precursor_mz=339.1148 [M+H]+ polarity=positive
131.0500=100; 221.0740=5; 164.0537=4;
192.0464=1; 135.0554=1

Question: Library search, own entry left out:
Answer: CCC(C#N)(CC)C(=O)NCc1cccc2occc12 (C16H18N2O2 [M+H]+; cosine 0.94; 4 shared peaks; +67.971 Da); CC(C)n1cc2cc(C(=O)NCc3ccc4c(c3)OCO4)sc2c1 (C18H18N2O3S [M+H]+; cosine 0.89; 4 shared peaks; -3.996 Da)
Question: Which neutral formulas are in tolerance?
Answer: C19H15FN2O3 (+2.5 ppm), C12H18N8S2 (-6.1 ppm), C13H20ClFN2O5 (+9.0 ppm); 83 CHNOPSFCl formulas within 10 ppm
Question: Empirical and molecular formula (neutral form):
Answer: C19H15FN2O3
Question: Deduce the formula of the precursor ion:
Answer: C19H16FN2O3+
Question: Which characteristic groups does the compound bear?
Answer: amide; lactam; benzene ring; furan; aryl fluoride
Question: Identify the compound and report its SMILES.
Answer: O=C1CC(C(=O)NCc2cc3ccccc3o2)c2ccc(F)cc2N1
Question: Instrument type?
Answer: Bruker timsTOF Pro 2
Question: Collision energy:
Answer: 20 eV
Question: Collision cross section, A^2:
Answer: 177.2
